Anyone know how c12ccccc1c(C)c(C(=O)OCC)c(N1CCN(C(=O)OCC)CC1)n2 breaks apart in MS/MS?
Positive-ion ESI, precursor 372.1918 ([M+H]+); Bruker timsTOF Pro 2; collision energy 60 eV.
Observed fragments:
#peak_mz,I(rel),Ion
115.055,0.20,
128.058,0.12,C5H8N2O2+
142.066,0.36,C10H8N+
144.080,0.12,C10H10N+
156.082,0.16,C11H10N+
171.092,0.41,C11H11N2+
182.084,0.27,C12H10N2+
183.092,0.51,C12H11N2+
195.092,0.31,C13H11N2+
197.072,0.31,C12H9N2O+
197.108,0.19,C13H13N2+
198.079,0.28,C12H10N2O+
199.087,0.60,C12H11N2O+
209.108,0.30,C14H13N2+
211.087,1.00,C13H11N2O+
225.102,0.37,C14H13N2O+
236.119,0.33,C15H14N3+
237.107,0.20,
252.114,0.14,C15H14N3O+
CCS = 186.9
